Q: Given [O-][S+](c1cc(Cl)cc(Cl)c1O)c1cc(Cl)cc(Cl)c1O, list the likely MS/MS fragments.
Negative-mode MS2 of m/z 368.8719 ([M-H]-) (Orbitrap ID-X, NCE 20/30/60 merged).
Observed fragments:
STRONG [> 30 %]: 207.915 160.956
MEDIUM [5–30 %]: 175.943 368.871 124.980 172.947
